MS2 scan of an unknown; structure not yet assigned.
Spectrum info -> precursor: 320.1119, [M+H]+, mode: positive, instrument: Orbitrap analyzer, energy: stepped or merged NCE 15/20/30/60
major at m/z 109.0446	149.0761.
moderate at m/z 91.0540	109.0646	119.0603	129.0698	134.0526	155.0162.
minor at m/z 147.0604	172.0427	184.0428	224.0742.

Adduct [M+H]+ -> M = 320.1119 - 1.0073 = 319.1046 Da
Accurate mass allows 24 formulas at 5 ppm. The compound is C17H18FNO2S (+1.2 ppm, 9 rings plus double bonds).
Identify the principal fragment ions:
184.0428 C8H10NO2S+, loss of C9H9F
172.0427 C7H10NO2S+, loss of C10H9F
155.0162 C7H7O2S+, loss of C10H12FN
149.0761 C10H10F+, loss of C7H9NO2S
147.0604 C10H8F+, loss of C7H11NO2S
134.0526 C9H7F+, loss of C8H12NO2S
129.0698 C10H9+, loss of C7H10FNO2S
109.0446 C7H6F+, loss of C10H13NO2S; fluorobenzyl
91.0540 C7H7+, loss of C10H12FNO2S; benzyl/tropylium
Substructures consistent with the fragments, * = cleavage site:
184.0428 *CN(*)S(=O)(=O)c1ccc(C)cc1
172.0427 *N(*)S(=O)(=O)c1ccc(C)cc1
155.0162 *S(=O)(=O)c1ccc(C)cc1
149.0761 *CCCC(*)c1ccc(F)cc1
Identified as Ro 67-7476 (C17H18FNO2S); SMILES: Cc1ccc(S(=O)(=O)N2CCCC2c2ccc(F)cc2)cc1
